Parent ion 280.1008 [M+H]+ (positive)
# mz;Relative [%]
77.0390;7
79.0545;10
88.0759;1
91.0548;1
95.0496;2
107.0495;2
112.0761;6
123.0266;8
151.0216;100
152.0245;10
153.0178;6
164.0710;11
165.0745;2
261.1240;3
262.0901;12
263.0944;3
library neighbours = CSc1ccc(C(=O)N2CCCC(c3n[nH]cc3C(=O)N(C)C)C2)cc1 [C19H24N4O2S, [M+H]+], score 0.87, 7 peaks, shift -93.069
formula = C14H17NO3S
fragments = 262.0901 C14H16NO2S+, 151.0216 C8H7OS+, 123.0266 C7H7S+, 112.0761 C6H10NO+, 79.0545 C6H7+, 77.0390 C6H5+
smiles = O=C(NC1CCCC1C(=O)O)c1cc2c(s1)CCC2
instrument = Bruker timsTOF Pro 2
collision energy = stepped 20/40/60 eV
ccs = 164.2
